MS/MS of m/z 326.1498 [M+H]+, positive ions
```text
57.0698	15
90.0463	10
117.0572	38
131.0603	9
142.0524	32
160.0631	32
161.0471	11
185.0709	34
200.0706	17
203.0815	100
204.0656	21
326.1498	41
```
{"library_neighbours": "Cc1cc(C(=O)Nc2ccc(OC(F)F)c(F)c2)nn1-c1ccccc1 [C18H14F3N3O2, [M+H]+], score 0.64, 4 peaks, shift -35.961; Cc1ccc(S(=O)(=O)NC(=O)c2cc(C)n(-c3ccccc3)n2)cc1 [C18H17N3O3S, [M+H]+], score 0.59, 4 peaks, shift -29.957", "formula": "C18H19N3O3", "fragments": "203.0815 C11H11N2O2+, 185.0709 C11H9N2O+, 160.0631 C9H8N2O+, 142.0524 C9H6N2+, 117.0572 C8H7N+", "diagnostic_ions": "57.0698 = butyl cation", "rdbe": "11", "smiles": "COc1ccc2nccc(C(=O)Nc3cc(C(C)(C)C)no3)c2c1", "instrument": "Orbitrap ID-X, MSn scans merged into one pseudo-MS2", "collision_energy": "NCE 20/30/40/60 merged"}
